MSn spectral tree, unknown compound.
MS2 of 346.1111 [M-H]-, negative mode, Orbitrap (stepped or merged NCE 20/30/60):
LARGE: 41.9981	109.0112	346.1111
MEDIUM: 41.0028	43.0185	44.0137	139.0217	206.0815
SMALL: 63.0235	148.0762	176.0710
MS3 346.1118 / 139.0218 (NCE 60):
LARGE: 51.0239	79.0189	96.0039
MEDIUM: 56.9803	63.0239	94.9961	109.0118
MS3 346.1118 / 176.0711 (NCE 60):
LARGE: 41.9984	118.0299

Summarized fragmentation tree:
C18H20NO4S-, minus C11H13NO3 gives C7H7OS-
C18H20NO4S-, minus C8H10O2S gives C10H10NO2-
{"formula": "C18H21NO4S", "smiles": "COc1ccc(C(CCO)NC(=O)c2cc3c(s2)CCOC3)cc1"}
